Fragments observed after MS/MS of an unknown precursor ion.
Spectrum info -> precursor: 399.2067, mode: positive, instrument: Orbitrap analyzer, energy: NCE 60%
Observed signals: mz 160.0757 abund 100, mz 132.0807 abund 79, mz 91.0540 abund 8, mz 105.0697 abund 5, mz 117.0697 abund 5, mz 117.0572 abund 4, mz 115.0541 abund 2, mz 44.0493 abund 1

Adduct [M+H]+ -> M = 399.2067 - 1.0073 = 398.1994 Da
Filtering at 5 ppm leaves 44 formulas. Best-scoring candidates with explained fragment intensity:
C26H26N2O2 0.0 ppm, 100%
C16H24F2N8O2 +1.0 ppm, 100%
C18H30N4O4S +1.6 ppm, 100%
C21H27ClN6 +2.1 ppm, 100%
C20H32Cl2N4 -2.5 ppm, 100%
Equally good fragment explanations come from C26H26N2O2 and C21H27ClN6. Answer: C26H26N2O2, with 0.0 ppm error and RDBE 15.
Fragments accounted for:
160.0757 C10H10NO+, loss of C16H17NO
132.0807 C9H10N+, loss of C17H17NO2
117.0697 C9H9+, loss of C17H18N2O2
117.0572 C8H7N+, loss of C18H20NO2
105.0697 C8H9+, loss of C18H18N2O2
91.0540 C7H7+, loss of C19H20N2O2; benzyl/tropylium
Which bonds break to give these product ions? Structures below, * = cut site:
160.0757 *C(C)c1ccc2c(c1)CC(=O)N2
Conclusion: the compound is CC(NC(=O)C(Cc1ccccc1)Cc1ccccc1)c1ccc2c(c1)CC(=O)N2, formula C26H26N2O2.
